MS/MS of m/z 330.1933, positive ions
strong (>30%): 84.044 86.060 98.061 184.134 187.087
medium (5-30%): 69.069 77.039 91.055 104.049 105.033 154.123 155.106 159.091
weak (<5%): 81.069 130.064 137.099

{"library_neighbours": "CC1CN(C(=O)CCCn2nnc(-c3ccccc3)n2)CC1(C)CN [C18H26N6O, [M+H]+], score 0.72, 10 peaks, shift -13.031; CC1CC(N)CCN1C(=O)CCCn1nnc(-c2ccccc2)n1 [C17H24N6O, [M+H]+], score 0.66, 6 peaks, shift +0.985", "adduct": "[M+H]+", "candidate_formulas": "C17H23N5O2 (+2.6 ppm), C9H28ClN9S (-5.1 ppm), C12H23F4N5O (+6.5 ppm); 26 CHNOPSFCl formulas within 10 ppm", "formula": "C17H23N5O2", "precursor_ion": "C17H24N5O2+", "smiles": "CC(C)(O)C1CN(C(=O)CCCn2nnc(-c3ccccc3)n2)C1", "instrument": "Bruker timsTOF Pro 2", "collision_energy": "40 eV", "ccs": "184.9"}
